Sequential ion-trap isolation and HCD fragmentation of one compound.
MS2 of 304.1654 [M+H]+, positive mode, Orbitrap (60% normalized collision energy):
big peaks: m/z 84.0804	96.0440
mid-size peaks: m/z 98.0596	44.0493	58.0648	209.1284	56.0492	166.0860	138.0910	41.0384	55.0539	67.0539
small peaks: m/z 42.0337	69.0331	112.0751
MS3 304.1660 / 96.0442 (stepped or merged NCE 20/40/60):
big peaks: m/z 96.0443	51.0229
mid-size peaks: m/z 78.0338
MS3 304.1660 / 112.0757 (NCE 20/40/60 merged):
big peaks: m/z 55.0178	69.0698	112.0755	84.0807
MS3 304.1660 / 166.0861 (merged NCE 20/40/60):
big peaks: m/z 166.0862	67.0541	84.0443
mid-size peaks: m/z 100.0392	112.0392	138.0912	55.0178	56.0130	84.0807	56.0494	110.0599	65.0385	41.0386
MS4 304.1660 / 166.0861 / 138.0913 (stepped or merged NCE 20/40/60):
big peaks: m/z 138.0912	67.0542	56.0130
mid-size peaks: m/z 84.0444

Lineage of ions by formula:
C16H22N3O3+, minus C11H16N2O2 gives C5H6NO+
C16H22N3O3+, minus C10H12N2O2 gives C6H10NO+
C16H22N3O3+, minus C7H10N2O gives C9H12NO2+, minus CO gives C8H12NO+
Formula: C16H21N3O3
Smiles: CN1CC(C(=O)N2CCC(Oc3ccccn3)CC2)CC1=O
